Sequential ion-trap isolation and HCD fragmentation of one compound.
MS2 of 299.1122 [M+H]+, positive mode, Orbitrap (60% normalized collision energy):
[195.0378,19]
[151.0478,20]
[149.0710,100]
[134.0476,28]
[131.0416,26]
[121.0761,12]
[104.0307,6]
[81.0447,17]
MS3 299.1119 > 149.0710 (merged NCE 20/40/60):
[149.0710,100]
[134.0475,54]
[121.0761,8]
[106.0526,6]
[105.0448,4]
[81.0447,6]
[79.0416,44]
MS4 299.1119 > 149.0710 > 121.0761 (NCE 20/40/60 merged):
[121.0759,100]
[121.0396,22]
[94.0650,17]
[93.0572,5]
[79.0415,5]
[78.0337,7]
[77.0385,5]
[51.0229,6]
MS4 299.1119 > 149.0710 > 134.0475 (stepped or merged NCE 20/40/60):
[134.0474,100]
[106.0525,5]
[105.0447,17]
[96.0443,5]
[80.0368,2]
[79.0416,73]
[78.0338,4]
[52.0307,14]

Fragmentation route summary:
C13H14F3N4O+ -(C5H5F3N2)-> C8H9N2O+ -(CO)-> C7H9N2+
C13H14F3N4O+ -(C5H5F3N2)-> C8H9N2O+ -(CH3)-> C7H6N2O+
Neutral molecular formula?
C13H13F3N4O
Suggested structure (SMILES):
CCc1ccncc1NC(=O)c1ccn(CC(F)(F)F)n1
